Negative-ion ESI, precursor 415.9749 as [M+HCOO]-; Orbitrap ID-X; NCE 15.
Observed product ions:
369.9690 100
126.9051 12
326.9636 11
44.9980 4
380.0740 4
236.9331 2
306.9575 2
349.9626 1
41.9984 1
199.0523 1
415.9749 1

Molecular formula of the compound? C9H11FIN3O4
Can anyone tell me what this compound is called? Fiacitabine
Structure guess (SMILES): Nc1nc(=O)n(C2OC(CO)C(O)C2F)cc1I
